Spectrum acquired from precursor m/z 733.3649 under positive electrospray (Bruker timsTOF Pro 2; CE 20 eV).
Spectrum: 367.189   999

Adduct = [2M+H]+
Formula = C19H22N6O2
